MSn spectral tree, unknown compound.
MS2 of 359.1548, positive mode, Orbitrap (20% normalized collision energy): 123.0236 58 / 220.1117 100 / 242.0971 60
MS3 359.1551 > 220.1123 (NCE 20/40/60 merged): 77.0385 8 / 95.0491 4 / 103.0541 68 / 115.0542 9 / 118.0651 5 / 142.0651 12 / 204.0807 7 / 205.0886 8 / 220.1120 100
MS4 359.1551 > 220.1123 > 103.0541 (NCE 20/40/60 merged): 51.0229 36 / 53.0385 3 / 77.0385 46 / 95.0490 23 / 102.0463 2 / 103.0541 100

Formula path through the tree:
C23H20FN2O+ -(C7H6FNO)-> C16H14N+ -(C8H7N)-> C8H7+
1. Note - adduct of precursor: [M+H]+
2. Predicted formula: C23H19FN2O
3. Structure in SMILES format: O=C(NCC(c1ccccc1)c1c[nH]c2ccccc12)c1ccc(F)cc1
